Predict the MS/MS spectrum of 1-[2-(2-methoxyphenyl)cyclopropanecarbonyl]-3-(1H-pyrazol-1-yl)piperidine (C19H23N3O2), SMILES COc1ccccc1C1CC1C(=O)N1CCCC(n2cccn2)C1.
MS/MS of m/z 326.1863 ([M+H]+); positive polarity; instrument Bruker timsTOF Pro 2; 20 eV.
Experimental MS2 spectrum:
<moz>84.0813 147.0807 152.1188 160.0526 175.0759 178.0978 258.1493 326.1868</moz>
<abundance>20 7 60 7 75 4 24 100</abundance>
